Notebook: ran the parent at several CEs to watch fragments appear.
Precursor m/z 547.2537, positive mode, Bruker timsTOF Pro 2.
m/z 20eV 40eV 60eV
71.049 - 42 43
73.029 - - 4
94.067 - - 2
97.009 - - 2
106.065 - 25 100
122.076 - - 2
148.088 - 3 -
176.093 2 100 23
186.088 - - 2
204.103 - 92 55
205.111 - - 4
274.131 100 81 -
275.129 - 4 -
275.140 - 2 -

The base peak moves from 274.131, C13H16N5O2+, at the lowest energy to 106.065, C7H8N+, at the highest.
What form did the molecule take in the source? [2M+H]+. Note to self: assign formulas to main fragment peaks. 274.131 C13H16N5O2+; 204.103 C12H14NO2+; 176.093 C8H10N5+; 106.065 C7H8N+; 71.049 C4H7O+. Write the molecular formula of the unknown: C13H15N5O2. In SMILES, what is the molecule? O=C(Nc1ccc(Cc2nnn[nH]2)cc1)C1CCCO1. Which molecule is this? N-{4-[(1H-1,2,3,4-tetrazol-5-yl)methyl]phenyl}oxolane-2-carboxamide.
